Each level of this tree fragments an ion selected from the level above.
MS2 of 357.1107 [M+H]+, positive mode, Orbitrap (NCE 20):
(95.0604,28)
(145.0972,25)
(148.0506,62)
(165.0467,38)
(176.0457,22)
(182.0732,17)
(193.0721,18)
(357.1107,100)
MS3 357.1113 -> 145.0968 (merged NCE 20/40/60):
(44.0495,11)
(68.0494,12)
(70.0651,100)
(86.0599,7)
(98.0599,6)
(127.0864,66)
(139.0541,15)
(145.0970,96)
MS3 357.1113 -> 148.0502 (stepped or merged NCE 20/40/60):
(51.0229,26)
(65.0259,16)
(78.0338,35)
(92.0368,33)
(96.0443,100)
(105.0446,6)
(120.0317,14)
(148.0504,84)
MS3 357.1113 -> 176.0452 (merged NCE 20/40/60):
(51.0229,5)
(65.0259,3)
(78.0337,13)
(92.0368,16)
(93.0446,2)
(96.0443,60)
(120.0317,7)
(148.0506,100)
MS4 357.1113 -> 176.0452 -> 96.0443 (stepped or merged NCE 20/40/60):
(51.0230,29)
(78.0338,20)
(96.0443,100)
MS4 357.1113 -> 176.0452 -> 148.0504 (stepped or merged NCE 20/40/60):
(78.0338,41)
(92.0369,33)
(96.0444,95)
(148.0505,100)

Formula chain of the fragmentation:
C18H18ClN4O2+ -(C11H12ClNO)-> C7H6N3O+
C18H18ClN4O2+ -(C10H12ClN)-> C8H6N3O2+ -(C3N2O)-> C5H6NO+
C18H18ClN4O2+ -(C10H12ClN)-> C8H6N3O2+ -(CO)-> C7H6N3O+
1. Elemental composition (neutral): C18H17ClN4O2
2. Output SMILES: O=C(Cn1nc2ccccn2c1=O)N1CCCC1c1ccccc1Cl
